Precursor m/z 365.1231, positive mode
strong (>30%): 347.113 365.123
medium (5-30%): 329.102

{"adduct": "[M+H]+", "formula": "C19H16N4O4", "neutral_losses": "H2O (water) to 347.113; H4O2 (two waters) to 329.102", "smiles": "Cc1cc(Nc2ccccc2C(=O)O)nc(Nc2cccc(C(=O)O)c2)n1", "instrument": "Orbitrap ID-X", "collision_energy": "NCE 30"}
